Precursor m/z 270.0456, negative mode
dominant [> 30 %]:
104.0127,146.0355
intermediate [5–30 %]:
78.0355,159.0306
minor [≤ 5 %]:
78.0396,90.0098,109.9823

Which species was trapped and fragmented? [M-H]-. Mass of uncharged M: 271.0528. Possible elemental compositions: C6H8F3N5O4 (+0.1 ppm), C12H9N5OS (+0.4 ppm), C10H11FN3O3P (+2.5 ppm), C7H15FN3O3PS (-10.0 ppm); 31 CHNOPSFCl formulas within 10 ppm. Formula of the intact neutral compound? C12H9N5OS. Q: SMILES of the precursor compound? N#Cc1c(NC(=O)c2ccncc2)nc2n1CCS2. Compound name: N-{5-cyano-2H,3H-imidazo[2,1-b][1,3]thiazol-6-yl}pyridine-4-carboxamide. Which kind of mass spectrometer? Bruker timsTOF Pro 2. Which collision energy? 60 eV. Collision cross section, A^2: 163.4.
